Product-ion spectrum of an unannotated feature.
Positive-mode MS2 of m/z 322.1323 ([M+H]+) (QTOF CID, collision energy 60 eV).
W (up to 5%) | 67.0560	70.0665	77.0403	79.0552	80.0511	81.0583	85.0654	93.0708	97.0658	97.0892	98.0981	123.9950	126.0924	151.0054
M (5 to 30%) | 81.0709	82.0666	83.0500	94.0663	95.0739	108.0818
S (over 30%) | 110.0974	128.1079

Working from [M+H]+: M = 322.1323 - 1.0073 = 321.1250 Da.
Even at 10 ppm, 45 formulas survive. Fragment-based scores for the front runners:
C16H20ClN3O2 +1.9 ppm, 100%
C15H20N3O3P +2.5 ppm, 100%
C14H16FN5O3 +4.1 ppm, 100%
C17H15N5O2 +7.6 ppm, 100%
Tie-break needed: C16H20ClN3O2 = C17H15N5O2 on fragment coverage. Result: C16H20ClN3O2 (+1.9 ppm, RDBE 8).
Sub-formulas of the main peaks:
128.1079 C7H14NO+, loss of C9H7ClN2O
110.0974 C7H12N+, loss of C9H9ClN2O2
108.0818 C7H10N+, loss of C9H11ClN2O2
95.0739 C6H9N+, loss of C10H12ClN2O2
94.0663 C6H8N+, loss of C10H13ClN2O2
85.0654 C5H9O+, loss of C11H12ClN3O
83.0500 C5H7O+, loss of C11H14ClN3O
82.0666 C5H8N+, loss of C11H13ClN2O2
81.0709 C6H9+, loss of C10H12ClN3O2
Candidate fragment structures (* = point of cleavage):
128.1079 *CN1CCC(CO)CC1
82.0666 *C1CCN(*)CC1
Note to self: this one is N#Cc1ccc(NC(=O)CCN2CCC(CO)CC2)cc1Cl, C16H20ClN3O2.
